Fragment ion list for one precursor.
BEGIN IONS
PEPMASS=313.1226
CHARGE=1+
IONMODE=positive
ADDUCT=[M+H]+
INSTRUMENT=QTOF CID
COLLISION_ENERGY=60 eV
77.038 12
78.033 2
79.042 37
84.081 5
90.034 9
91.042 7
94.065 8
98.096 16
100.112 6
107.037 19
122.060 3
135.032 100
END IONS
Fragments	135.032 C7H5NO2+; 107.037 C6H5NO+; 100.112 C6H14N+; 98.096 C6H12N+; 94.065 C6H8N+; 91.042 C6H5N+; 90.034 C6H4N+; 77.038 C6H5+
Diagnostic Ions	84.081 = tetrahydropyridinium (piperidine type), 77.038 = phenyl
Formula	C14H20N2O4S
Smiles	COC(=O)Nc1ccc(S(=O)(=O)N2CCC(C)CC2)cc1
